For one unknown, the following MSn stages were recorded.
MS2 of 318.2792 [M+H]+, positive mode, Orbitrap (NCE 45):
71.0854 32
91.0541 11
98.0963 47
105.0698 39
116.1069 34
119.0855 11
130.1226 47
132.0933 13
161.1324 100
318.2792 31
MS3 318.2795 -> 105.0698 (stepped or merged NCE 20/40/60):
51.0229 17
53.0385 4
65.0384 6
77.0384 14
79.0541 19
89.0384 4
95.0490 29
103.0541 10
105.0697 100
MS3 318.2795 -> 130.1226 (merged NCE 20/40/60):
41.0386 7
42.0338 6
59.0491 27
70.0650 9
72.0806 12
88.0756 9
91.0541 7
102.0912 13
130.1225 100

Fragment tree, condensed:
C21H36NO+ -(C14H20)-> C7H16NO+
Formula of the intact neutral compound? C21H35NO
Title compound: Amorolfine
Which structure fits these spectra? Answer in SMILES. CCC(C)(C)c1ccc(CC(C)CN2CC(C)OC(C)C2)cc1
